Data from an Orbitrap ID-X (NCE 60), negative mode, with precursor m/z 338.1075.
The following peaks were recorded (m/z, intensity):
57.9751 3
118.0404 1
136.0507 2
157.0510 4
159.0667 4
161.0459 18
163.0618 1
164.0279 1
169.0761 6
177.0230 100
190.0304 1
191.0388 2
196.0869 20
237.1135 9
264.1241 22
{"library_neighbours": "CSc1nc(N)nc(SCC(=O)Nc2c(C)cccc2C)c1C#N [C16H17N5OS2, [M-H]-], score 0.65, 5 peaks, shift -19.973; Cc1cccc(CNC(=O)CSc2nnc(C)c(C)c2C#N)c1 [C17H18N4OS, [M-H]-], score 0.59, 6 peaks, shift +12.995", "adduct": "[M-H]-", "neutral_mass": "339.1154", "formula": "C17H17N5OS", "precursor_ion": "C17H16N5OS-", "fragments": "177.0230 C7H5N4S-, 57.9751 CNS-", "groups": "amide, thioether, benzene ring, pyrimidine", "smiles": "Cc1ccc(C)c(NC(=O)CSc2ncnc3nc(C)ncc23)c1"}
